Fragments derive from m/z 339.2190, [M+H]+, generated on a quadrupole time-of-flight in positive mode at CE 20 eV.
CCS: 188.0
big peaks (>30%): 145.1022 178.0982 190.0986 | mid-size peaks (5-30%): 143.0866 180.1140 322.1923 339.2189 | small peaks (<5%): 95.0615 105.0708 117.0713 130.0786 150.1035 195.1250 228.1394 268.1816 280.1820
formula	C20H26N4O
fragments	322.1923 C20H24N3O+, 280.1820 C18H22N3+, 195.1250 C9H15N4O+, 190.0986 C10H12N3O+, 180.1140 C9H14N3O+, 178.0982 C9H12N3O+, 145.1022 C11H13+, 143.0866 C11H11+
smiles	Cc1ccccc1C1CC(NC2CCC(=O)NC2c2ccnn2C)C1
name	(5R,6R)-6-(1-methyl-1H-pyrazol-5-yl)-5-{[3-(2-methylphenyl)cyclobutyl]amino}piperidin-2-one
